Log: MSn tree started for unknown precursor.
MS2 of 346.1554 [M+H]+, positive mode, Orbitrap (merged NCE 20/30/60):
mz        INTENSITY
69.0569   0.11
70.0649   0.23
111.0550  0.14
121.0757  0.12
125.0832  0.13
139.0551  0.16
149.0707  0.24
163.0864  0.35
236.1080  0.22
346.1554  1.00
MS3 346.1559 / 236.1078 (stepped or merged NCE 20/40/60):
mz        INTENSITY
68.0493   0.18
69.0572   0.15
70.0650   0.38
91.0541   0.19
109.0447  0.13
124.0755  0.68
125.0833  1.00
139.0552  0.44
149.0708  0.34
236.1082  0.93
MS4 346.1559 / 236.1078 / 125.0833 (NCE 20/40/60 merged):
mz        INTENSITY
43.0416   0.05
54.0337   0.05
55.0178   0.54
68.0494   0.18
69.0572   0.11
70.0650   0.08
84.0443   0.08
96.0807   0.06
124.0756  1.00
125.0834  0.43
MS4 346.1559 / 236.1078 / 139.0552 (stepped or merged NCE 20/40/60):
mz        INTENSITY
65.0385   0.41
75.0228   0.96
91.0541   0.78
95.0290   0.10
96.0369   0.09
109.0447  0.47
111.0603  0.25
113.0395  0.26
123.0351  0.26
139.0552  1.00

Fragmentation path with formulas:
C18H21FN3O3+, minus C5H6N2O gives C13H15FNO2+, minus C6H4FO gives C7H11NO+
C18H21FN3O3+, minus C5H6N2O gives C13H15FNO2+, minus C5H7NO gives C8H8FO+
Q: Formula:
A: C18H20FN3O3
Q: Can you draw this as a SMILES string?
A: Cc1ccc(=O)n(CC2CN(C(=O)C(C)Oc3ccccc3F)C2)n1
